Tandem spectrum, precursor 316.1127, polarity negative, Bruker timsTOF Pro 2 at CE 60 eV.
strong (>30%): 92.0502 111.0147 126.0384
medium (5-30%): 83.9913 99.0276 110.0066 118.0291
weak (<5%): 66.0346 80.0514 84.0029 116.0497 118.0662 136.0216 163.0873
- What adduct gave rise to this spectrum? [M-H]-
- Elemental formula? C16H19N3O2S
- Translate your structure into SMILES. CCNC(=O)c1ccc(NC(=O)c2ncsc2C(C)C)cc1
- What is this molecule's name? N-[4-(ethylcarbamoyl)phenyl]-5-(propan-2-yl)-1,3-thiazole-4-carboxamide
